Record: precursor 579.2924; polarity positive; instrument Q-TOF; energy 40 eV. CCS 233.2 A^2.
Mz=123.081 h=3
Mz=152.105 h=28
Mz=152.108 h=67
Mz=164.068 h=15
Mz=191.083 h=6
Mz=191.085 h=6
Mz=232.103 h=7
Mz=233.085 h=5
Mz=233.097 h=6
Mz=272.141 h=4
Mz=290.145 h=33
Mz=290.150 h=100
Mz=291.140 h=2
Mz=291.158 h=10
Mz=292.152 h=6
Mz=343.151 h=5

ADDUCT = [2M+H]+
FORMULA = C15H19N3O3
SMILES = C1CC1N1C(=O)CCC2CN(C(=O)c3ccon3)CCC21
NAME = 1-cyclopropyl-6-(1,2-oxazole-3-carbonyl)-decahydro-1,6-naphthyridin-2-one
